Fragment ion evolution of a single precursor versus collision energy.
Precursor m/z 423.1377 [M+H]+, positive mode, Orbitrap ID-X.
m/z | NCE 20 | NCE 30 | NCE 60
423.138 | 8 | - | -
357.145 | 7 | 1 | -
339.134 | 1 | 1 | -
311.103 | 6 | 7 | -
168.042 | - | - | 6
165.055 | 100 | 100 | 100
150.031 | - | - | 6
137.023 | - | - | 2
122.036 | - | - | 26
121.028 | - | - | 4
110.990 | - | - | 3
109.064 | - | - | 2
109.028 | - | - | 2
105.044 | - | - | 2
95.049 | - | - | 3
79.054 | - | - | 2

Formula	C23H22N2O4S
Smiles	COc1cccc(C(=O)Nc2ccc3c(c2)N(C(=O)c2cccs2)CCC3)c1OC
Name	2,3-dimethoxy-N-[1-(thiophene-2-carbonyl)-1,2,3,4-tetrahydroquinolin-7-yl]benzamide
